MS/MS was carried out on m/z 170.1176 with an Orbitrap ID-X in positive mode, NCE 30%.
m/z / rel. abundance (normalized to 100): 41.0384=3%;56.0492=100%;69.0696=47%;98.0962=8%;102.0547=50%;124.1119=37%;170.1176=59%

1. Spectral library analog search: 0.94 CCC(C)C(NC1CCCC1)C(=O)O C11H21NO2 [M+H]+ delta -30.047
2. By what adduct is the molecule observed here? [M+H]+
3. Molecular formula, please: C9H15NO2
4. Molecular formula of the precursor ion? C9H16NO2+
5. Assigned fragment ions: 124.1119 C8H14N+; 102.0547 C4H8NO2+; 98.0962 C6H12N+; 69.0696 C5H9+; 56.0492 C3H6N+; 41.0384 C3H5+
6. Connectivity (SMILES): O=C(O)C1CCN1C1CCCC1
